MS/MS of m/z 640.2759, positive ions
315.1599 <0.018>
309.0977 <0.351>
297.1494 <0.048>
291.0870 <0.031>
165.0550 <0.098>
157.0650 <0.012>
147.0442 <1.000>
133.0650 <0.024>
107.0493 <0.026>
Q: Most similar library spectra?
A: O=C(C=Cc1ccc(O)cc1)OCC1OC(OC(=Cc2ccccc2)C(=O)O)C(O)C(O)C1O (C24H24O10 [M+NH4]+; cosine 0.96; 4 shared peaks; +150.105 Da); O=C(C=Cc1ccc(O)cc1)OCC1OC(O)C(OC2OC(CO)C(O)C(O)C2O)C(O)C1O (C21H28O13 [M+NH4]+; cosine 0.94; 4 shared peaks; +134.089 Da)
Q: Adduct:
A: [M+NH4]+
Q: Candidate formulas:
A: C34H38O11 (+1.1 ppm), C25H43ClF4N4O3S2 (+3.1 ppm), C25H40F5N2O8P (-3.5 ppm); 389 CHNOPSFCl formulas within 5 ppm
Q: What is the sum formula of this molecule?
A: C34H38O11
Q: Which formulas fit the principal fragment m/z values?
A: 309.0977 C15H17O7+; 165.0550 C9H9O3+; 147.0442 C9H7O2+
Q: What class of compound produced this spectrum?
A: Phenylpropanoids and polyketides > Diarylheptanoids > Linear diarylheptanoids
Q: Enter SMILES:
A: O=C(CCc1ccc(O)cc1)CC(CCc1ccc(O)cc1)OC1OC(COC(=O)C=Cc2ccc(O)cc2)C(O)C(O)C1O
Q: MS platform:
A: Orbitrap ID-X
Q: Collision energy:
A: NCE 20
